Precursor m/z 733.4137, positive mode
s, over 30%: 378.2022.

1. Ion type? [2M+Na]+
2. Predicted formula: C18H25N7O
3. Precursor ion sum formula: C36H50N14NaO2+
4. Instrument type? Bruker timsTOF Pro 2
5. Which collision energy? 40 eV
6. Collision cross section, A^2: 260.8
